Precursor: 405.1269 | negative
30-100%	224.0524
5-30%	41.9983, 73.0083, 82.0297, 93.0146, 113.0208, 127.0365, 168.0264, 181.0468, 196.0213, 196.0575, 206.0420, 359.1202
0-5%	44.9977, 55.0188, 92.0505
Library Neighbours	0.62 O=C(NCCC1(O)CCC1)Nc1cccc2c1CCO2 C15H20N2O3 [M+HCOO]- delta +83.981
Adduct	[M+HCOO]-
Neutral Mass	360.1285
Formula	C19H18F2N2O3
Fragments	359.1202 C19H17F2N2O3-; 224.0524 C11H8F2NO2-; 196.0575 C10H8F2NO-; 127.0365 C7H5F2-; 113.0208 C6H3F2-; 93.0146 C6H2F-; 73.0083 C6H-; 41.9983 CNO-
Diagnostic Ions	41.9983 = cyanate
Smiles	COc1ccc(N2CC(C(=O)NCc3cc(F)cc(F)c3)CC2=O)cc1
Instrument	Orbitrap ID-X, MSn scans merged into one pseudo-MS2
Collision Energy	NCE 15/20/40/60 merged
